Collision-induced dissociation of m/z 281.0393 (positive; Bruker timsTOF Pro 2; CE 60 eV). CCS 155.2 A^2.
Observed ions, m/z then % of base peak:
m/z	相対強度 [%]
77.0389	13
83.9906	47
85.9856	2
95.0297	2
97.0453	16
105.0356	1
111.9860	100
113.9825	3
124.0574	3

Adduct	[M+H]+
Neutral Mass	280.0318
Diagnostic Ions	77.0389 = phenyl
Formula	C12H9FN2O3S
Smiles	O=C(NC(C(=O)O)c1ccccc1F)c1cscn1
